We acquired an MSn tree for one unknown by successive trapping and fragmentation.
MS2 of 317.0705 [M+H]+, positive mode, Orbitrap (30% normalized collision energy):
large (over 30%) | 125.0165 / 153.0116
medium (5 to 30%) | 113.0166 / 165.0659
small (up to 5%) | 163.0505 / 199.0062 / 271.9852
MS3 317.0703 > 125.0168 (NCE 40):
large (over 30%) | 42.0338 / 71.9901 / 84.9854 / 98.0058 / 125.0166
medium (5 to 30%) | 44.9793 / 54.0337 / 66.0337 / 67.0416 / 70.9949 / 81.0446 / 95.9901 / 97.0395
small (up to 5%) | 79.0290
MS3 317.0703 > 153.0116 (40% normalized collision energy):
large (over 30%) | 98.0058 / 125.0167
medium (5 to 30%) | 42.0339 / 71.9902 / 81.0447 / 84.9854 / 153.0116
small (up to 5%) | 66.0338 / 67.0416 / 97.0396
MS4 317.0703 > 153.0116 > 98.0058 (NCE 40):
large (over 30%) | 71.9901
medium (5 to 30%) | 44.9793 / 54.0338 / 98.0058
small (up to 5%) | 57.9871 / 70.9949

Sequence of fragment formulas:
C14H13N4O3S+ -(C9H8N2O3)-> C5H5N2S+
C14H13N4O3S+ -(C8H8N2O2)-> C6H5N2OS+ -(C2HNO)-> C4H4NS+
1. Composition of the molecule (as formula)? C14H12N4O3S
2. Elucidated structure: O=C(CSc1ncccn1)NN=Cc1ccc2c(c1)OCO2
